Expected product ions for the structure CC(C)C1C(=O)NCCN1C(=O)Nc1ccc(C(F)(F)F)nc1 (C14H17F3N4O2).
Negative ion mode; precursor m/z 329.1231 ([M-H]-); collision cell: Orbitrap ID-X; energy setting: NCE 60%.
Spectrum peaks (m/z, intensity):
strong, 30-100%: 41.998 187.012
medium, 5-30%: 112.076 139.088 141.027 141.103 161.033 167.006 270.049
